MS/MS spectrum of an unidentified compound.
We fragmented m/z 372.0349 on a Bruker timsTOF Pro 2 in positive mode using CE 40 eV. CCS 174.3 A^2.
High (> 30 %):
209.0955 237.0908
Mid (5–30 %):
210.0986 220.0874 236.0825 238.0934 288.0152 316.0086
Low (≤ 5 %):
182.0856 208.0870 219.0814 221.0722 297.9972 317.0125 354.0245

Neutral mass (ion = [M+H]+): 372.0349 - 1.0073 = 371.0276 Da.
Elemental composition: C17H14BrN3O2, +1.8 ppm, RDBE 12.
Working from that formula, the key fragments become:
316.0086 C14H11BrN3O+, loss of C3H4O
297.9972 C14H9BrN3+, loss of C3H6O2
288.0152 C13H11BrN3+, loss of C4H4O2
236.0825 C14H10N3O+, loss of C3H5BrO
220.0874 C14H10N3+, loss of C3H5BrO2
What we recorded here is N-[5-bromo-2-(3-hydroxyquinoxalin-2-yl)phenyl]propanamide, with formula C17H14BrN3O2 and SMILES CCC(=O)Nc1cc(Br)ccc1-c1nc2ccccc2nc1O.
